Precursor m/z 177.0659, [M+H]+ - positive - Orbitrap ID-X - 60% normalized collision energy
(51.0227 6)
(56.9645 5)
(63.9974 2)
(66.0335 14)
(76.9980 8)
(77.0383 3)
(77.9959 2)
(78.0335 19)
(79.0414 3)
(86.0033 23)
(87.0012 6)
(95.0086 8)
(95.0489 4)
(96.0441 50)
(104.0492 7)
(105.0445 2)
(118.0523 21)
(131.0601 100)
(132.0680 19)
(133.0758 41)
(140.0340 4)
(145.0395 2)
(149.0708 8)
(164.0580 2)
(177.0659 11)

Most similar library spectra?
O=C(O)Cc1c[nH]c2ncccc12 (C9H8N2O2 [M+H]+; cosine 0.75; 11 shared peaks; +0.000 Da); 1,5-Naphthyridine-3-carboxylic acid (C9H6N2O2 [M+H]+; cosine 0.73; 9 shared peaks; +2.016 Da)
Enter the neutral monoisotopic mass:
176.0586
Molecular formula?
C9H8N2O2
Compound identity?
3-METHYLIMIDAZO[1,2-A]PYRIDINE-7-CARBOXYLIC ACID
2D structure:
Cc1cnc2cc(C(=O)O)ccn12
